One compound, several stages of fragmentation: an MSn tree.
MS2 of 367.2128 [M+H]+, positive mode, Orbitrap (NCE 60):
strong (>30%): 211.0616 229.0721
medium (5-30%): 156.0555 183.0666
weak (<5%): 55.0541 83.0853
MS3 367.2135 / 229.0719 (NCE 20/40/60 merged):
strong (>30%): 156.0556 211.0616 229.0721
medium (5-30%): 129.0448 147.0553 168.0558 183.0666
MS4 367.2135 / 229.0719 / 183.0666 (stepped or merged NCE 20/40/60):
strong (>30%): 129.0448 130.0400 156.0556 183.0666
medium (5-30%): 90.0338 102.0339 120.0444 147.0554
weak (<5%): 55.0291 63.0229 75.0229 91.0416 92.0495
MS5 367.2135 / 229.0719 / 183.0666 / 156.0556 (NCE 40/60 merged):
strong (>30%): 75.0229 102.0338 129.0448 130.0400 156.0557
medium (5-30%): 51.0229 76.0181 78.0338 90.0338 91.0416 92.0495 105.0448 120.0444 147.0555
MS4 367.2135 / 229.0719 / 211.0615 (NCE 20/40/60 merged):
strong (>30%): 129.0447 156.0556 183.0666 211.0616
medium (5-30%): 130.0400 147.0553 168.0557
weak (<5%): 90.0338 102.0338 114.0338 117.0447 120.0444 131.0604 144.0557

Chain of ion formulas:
C21H27N4O2+, minus C10H18 gives C11H9N4O2+, minus CH2O2 gives C10H7N4+, minus CHN gives C9H6N3+
C21H27N4O2+, minus C10H18 gives C11H9N4O2+, minus H2O gives C11H7N4O+
FORMULA: C21H26N4O2
CLASS: Diazanaphthalenes / Benzodiazines
SMILES: CCC(C)OC(=O)c1c(N)n(C2CCCCC2)c2nc3ccccc3nc12
NAME: butan-2-yl 2-amino-1-cyclohexylpyrrolo[3,2-b]quinoxaline-3-carboxylate
